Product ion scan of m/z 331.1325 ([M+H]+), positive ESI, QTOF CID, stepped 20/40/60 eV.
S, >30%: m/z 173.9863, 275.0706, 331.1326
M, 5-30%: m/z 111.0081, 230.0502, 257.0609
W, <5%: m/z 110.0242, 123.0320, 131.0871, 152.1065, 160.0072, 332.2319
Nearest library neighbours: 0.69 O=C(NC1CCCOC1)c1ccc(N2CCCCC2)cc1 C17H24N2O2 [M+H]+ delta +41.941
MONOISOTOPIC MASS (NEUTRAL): 330.1249
Possible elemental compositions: C14H28ClFOS2 (-0.6 ppm), C10H18F4N6S (+0.7 ppm), C14H22N2O5S (+0.9 ppm), C13H23N4O2PS (-8.2 ppm); 64 CHNOPSFCl formulas within 10 ppm
Give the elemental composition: C14H22N2O5S
Ion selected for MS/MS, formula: C14H23N2O5S+
What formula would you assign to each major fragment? 275.0706 C10H15N2O5S+, 257.0609 C10H13N2O4S+, 230.0502 C9H12NO4S+, 173.9863 C5H4NO4S+, 160.0072 C5H6NO3S+
Any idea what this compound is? N-tert-butyl-5-(3-ethyl-3-hydroxyazetidine-1-carbonyl)furan-2-sulfonamide
Annotation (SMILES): CC(C)(C)NS(=O)(=O)c1ccc(C(=O)N2CC(O)(CC)C2)o1
